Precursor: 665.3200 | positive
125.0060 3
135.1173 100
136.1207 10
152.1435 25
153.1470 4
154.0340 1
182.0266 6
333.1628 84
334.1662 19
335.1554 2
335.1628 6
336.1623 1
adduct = [2M+H]+
formula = C18H24N2O2S
precursor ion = C36H49N4O4S2+
fragments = 333.1628 C18H25N2O2S+, 152.1435 C10H18N+, 135.1173 C10H15+
smiles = Cc1ccc(C(=O)NCC(=O)NC23CC4CC(CC(C4)C2)C3)s1
name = N-(adamantan-1-yl)-2-[(5-methylthiophen-2-yl)formamido]acetamide
instrument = Bruker timsTOF Pro 2
collision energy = 20/40/60 eV combined
ccs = 260.9
